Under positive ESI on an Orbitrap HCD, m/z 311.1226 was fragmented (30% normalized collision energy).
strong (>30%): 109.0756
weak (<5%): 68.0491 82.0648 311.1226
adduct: [M+H]+
neutral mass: 310.1154
candidate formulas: C13H13F3N6 (-0.2 ppm), C15H19FN2O2S (+0.6 ppm), C23H15F (-1.5 ppm), C10H20ClFN6S (+3.4 ppm), C14H18N2O6 (-3.7 ppm); 20 CHNOPSFCl formulas within 5 ppm
formula: C13H13F3N6
fragments: 109.0756 C6H9N2+
rdbe: 9
smiles: Cn1cc(CCNc2nccn3nc(C(F)(F)F)cc23)cn1
